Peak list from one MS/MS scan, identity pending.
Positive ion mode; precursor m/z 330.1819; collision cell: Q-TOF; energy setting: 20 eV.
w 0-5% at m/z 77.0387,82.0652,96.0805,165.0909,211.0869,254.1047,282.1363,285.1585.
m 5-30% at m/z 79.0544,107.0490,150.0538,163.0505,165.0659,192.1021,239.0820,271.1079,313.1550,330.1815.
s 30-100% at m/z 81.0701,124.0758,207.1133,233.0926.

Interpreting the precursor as [M+H]+ gives M = 330.1819 - 1.0073, i.e. 329.1746 Da.
Candidates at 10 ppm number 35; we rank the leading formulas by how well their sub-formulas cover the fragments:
C18H23N3O3 +2.1 ppm, 95%
C11H23N9OS 0.0 ppm, 90%
C9H25FN7O3P +1.7 ppm, 76%
C13H24ClN7O +4.7 ppm, 70%
C12H24N7O2P +5.2 ppm, 65%
The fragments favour C18H23N3O3 (+2.1 ppm; RDBE 9).
Fragment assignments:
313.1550 C18H21N2O3+, loss of ammonia (H3N)
271.1079 C15H15N2O3+, loss of C3H9N
239.0820 C14H11N2O2+, loss of C4H13NO
233.0926 C12H13N2O3+, loss of C6H11N
207.1133 C11H15N2O2+, loss of C7H9NO
165.0659 C8H9N2O2+, loss of C10H15NO
163.0505 C8H7N2O2+, loss of C10H17NO
81.0701 C6H9+, loss of C12H15N3O3
79.0544 C6H7+, loss of C12H17N3O3
Rough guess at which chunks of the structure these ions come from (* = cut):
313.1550 *C1CC(c2nc(-c3ccc(OCCC)c(OC)c3)no2)C2CC12
271.1079 *Oc1ccc(-c2noc(C3CC(*)C4CC34)n2)cc1OC
233.0926 *c1nc(-c2ccc(OCCC)c(OC)c2)no1
81.0701 *C1CC(*)C2CC12
Conclusion: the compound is CCCOc1ccc(-c2noc(C3CC(N)C4CC34)n2)cc1OC, formula C18H23N3O3.
